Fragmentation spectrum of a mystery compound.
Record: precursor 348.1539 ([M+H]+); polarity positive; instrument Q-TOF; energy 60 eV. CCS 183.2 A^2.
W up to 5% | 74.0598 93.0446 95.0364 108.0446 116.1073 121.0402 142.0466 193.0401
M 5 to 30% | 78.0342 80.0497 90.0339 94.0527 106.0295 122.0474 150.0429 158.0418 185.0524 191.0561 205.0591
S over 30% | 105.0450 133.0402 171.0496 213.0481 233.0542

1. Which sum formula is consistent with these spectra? C15H20F3N3O3
2. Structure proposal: CCC1CN(C(=O)NCc2ccnc(OCC(F)(F)F)c2)CCO1
